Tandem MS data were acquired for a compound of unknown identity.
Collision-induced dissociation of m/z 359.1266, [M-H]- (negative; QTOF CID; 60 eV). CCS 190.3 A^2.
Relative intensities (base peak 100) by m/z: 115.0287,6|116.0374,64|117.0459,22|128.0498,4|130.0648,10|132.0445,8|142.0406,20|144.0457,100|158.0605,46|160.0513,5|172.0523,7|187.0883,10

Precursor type [M-H]-; M(neutral) = 359.1266 + 1.0073 = 360.1339 Da.
Candidate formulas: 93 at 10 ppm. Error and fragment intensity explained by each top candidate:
C19H16N6O2 +1.1 ppm, 100%
C14H19F3N6S -1.5 ppm, 100%
C14H17ClN10 +3.5 ppm, 100%
C19H16N6O2 and C14H17ClN10 explain the fragments about equally well. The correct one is C19H16N6O2 (+1.1 ppm, RDBE 15).
Explained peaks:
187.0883 C11H11N2O-, loss of C8H4N4O
158.0605 C10H8NO-, loss of C9H7N5O
144.0457 C9H6NO-, loss of C10H9N5O
132.0445 C8H6NO-, loss of C11H9N5O
130.0648 C9H8N-, loss of C10H7N5O2
Matched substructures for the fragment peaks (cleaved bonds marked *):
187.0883 *N1CCC2(C1)C(=O)Nc1ccccc12
132.0445 *C1(*)C(=O)Nc2ccccc21
Output: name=1'-[4-(1H-1,2,3,4-tetrazol-1-yl)benzoyl]-1,2-dihydrospiro[indole-3,3'-pyrrolidin]-2-one; formula=C19H16N6O2; smiles=O=C(c1ccc(-n2cnnn2)cc1)N1CCC2(C1)C(=O)Nc1ccccc12
